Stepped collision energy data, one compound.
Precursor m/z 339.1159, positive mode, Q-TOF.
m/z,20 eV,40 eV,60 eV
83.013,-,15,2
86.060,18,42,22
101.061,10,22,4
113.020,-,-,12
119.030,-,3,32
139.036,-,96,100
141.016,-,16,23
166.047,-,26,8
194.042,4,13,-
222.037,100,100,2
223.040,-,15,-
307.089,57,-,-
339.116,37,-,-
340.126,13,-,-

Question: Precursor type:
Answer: [M+H]+
Question: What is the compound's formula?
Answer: C16H16F2N2O4
Question: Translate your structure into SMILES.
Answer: COC(=O)CCCNC(=O)Cc1coc(-c2ccc(F)c(F)c2)n1
Question: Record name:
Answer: methyl 4-{2-[2-(3,4-difluorophenyl)-1,3-oxazol-4-yl]acetamido}butanoate
